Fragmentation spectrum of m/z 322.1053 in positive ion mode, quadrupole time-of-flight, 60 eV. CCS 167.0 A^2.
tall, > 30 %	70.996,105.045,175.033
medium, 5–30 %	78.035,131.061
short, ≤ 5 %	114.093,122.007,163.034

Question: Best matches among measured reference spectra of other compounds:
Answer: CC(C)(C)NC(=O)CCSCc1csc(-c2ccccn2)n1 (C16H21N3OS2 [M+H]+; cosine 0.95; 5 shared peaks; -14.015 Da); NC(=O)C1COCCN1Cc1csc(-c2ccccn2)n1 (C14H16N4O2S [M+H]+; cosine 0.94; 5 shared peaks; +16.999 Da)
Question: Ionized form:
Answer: [M+H]+
Question: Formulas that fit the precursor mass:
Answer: C12H12FN7O3 (-1.7 ppm), C15H19N3OS2 (+3.3 ppm), C17H17F2NOS (-5.8 ppm), C9H19ClF3N5S (-6.7 ppm); 63 CHNOPSFCl formulas within 10 ppm
Question: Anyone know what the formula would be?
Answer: C15H19N3OS2
Question: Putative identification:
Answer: 4-[2-({[2-(pyridin-2-yl)-1,3-thiazol-4-yl]methyl}sulfanyl)ethyl]morpholine
Question: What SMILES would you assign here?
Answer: c1ccc(-c2nc(CSCCN3CCOCC3)cs2)nc1
